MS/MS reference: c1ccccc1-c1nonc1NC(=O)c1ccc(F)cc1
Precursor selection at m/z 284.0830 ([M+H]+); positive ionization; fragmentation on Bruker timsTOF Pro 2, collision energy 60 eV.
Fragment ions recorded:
# peak_mz | I | label
74.0159 | 9 | 
75.0236 | 18 | 
77.0398 | 4 | 
95.0298 | 100 | C6H4F+
103.0426 | 3 | 
105.0343 | 2 | 
113.0405 | 3 | 
123.0264 | 33 | 
Collision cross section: 159.8
